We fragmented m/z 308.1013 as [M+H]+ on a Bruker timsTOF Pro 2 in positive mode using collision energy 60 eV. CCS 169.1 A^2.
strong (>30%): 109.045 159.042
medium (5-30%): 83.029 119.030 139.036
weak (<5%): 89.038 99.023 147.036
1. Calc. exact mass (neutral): 307.0932
2. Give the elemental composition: C15H12F3N3O
3. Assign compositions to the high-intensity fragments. 159.042 C8H6F3+, 119.030 C8H4F+, 109.045 C7H6F+
4. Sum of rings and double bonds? 10
5. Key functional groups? nitrile; benzene ring; trifluoromethyl
6. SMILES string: Cc1nn(Cc2ccc(C(F)(F)F)cc2)c(=O)c(C#N)c1C
7. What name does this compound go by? 5,6-dimethyl-3-oxo-2-{[4-(trifluoromethyl)phenyl]methyl}-2,3-dihydropyridazine-4-carbonitrile
